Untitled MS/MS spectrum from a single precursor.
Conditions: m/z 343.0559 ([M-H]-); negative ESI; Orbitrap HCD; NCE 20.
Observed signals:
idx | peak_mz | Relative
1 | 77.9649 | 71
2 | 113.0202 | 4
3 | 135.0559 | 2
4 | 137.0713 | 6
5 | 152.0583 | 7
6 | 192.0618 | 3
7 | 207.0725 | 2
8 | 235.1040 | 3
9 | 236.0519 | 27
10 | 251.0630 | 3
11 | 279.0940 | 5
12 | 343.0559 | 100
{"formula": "C14H14F2N2O4S", "smiles": "C1(C)=NS(=O)(=O)N(CC)C=C1C(=O)OCc1cc(F)cc(F)c1", "name": "3,5-DIFLUOROBENZYL 2-ETHYL-5-METHYL-2H-1,2,6-THIADIAZINE-4-CARBOXYLATE 1,1-DIOXIDE"}
